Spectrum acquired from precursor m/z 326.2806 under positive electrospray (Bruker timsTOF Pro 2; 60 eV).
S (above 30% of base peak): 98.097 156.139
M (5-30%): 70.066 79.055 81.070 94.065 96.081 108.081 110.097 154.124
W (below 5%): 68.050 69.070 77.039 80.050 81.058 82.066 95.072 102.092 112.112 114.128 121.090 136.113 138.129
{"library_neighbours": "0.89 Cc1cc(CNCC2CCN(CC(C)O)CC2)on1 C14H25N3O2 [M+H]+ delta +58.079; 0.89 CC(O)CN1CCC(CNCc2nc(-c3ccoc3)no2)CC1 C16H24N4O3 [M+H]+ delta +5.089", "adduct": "[M+H]+", "neutral_mass": "325.2729", "formula": "C18H35N3O2", "rdbe": "3", "smiles": "CCC1CCCCN1C(=O)CNCC1CCN(CC(C)O)CC1", "name": "1-(2-ethylpiperidin-1-yl)-2-({[1-(2-hydroxypropyl)piperidin-4-yl]methyl}amino)ethan-1-one"}
